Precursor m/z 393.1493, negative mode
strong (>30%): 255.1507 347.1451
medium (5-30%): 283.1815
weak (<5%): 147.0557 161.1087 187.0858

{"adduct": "[M+HCOO]-", "formula": "C18H24N2O3S", "fragments": "347.1451 C18H23N2O3S-; 283.1815 C18H23N2O-; 255.1507 C16H19N2O-; 187.0858 C11H11N2O-; 161.1087 C10H13N2-", "neutral_losses": "CH2O2 (formic acid from the adduct) to 347.1451", "smiles": "Cc1ccc(NC(=O)CC2=CCCCC2)cc1N1CCCS1(=O)=O", "instrument": "Bruker timsTOF Pro 2", "collision_energy": "40 eV", "ccs": "197.0"}
